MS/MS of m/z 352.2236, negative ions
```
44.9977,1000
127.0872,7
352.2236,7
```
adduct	[M+HCOO]-
formula	C17H29N3O2
groups	amide, urea, pyrrolidine
smiles	CC1CN(C(=O)NC2CCC3CCCCC3C2)CC1C(N)=O
instrument	Orbitrap ID-X
collision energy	20% (normalized)
